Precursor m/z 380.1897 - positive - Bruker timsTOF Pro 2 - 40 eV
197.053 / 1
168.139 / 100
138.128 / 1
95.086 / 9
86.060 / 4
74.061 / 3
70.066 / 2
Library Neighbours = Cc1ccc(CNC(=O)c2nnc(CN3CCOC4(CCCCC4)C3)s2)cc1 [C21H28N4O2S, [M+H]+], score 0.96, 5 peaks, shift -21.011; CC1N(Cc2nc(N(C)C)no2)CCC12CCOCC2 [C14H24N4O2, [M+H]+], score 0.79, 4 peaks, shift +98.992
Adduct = [M+H]+
Candidate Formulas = C19H27FN3O2P (-0.2 ppm), C18H23F2N5O2 (+1.2 ppm), C16H22F5N5 (+7.6 ppm), C18H28F3NO2S (+8.3 ppm); 60 CHNOPSFCl formulas within 10 ppm
Formula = C18H23F2N5O2
Precursor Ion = C18H24F2N5O2+
Fragments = 168.139 C10H18NO+; 95.086 C7H11+; 86.060 C4H8NO+
Smiles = FC(F)Oc1ccc(-n2nnnc2CN2CCOC3(CCCCC3)C2)cc1
